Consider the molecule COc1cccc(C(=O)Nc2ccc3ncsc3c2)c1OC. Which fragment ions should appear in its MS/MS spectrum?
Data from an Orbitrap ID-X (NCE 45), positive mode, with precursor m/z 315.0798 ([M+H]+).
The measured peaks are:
Abundant (>30%): 151.0323 [C7H7N2S+]. Less abundant (5-30%): 136.0215 [C7H6NS+]	152.0163	165.0546 [C9H9O3+]	285.0333 [C14H9N2O3S+]	299.0488 [C15H11N2O3S+]	300.0566 [C15H12N2O3S+]	315.0800 [C16H15N2O3S+]. Low abundance (<5%): 122.0361 [C7H6O2+]	135.0137 [C7H5NS+]	257.0381 [C13H9N2O2S+].
